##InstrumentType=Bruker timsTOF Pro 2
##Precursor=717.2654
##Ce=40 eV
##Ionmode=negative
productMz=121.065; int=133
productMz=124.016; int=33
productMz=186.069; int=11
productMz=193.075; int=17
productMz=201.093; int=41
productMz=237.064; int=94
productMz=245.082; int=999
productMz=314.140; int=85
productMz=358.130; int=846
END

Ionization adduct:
[2M-H]-
What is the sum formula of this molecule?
C19H21NO6
State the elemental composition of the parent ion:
C38H41N2O12-
Which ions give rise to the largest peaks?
358.130 C19H20NO6-, 314.140 C18H20NO4-, 121.065 C8H9O-
Which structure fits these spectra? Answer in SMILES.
Cc1ccc(OCc2ccc(C(=O)N3CCOCC3C(=O)O)o2)c(C)c1
Give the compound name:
4-{5-[(2,4-dimethylphenoxy)methyl]furan-2-carbonyl}morpholine-3-carboxylic acid
